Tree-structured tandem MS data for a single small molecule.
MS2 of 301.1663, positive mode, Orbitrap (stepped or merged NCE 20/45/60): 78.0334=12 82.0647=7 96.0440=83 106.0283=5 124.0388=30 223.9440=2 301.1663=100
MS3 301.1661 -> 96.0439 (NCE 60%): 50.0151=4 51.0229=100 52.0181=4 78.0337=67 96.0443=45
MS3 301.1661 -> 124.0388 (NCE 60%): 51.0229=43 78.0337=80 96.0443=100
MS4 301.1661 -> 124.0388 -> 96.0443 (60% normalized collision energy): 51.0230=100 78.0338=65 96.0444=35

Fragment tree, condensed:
C16H21N4O2+ -(C11H15N3O)-> C5H6NO+
{"adduct": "[M+H]+", "formula": "C16H20N4O2", "smiles": "CC(C)c1nnc(C2CCN(C(=O)c3ccccn3)CC2)o1"}
